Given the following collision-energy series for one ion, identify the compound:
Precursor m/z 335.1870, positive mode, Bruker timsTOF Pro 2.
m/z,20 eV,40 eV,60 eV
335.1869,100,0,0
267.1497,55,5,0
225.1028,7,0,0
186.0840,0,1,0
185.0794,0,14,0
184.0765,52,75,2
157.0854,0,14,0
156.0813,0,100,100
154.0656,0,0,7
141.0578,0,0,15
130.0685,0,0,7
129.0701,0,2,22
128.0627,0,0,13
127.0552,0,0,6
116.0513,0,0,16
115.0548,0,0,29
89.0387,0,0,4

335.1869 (C20H23N4O+) is most intense at low collision energy but is overtaken by 156.0813 (C11H10N+) at high collision energy.
Q: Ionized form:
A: [M+H]+
Q: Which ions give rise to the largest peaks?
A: 267.1497 C17H19N2O+, 184.0765 C12H10NO+, 156.0813 C11H10N+, 141.0578 C10H7N+, 116.0513 C8H6N+
Q: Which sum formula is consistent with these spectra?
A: C20H22N4O
Q: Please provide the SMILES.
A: Cc1ccc2nc(C)cc(C(=O)N3CCCC(n4ccnc4)C3)c2c1
